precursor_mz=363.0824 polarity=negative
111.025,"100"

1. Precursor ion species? [M-H]-
2. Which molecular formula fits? C17H17FN2O4S
3. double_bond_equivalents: 10
4. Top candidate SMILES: Cc1nc(COc2ccc(F)cc2)sc1C(=O)N1CCC(C(=O)O)C1
5. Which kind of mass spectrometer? Bruker timsTOF Pro 2
6. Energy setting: 60 eV
7. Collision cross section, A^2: 196.3
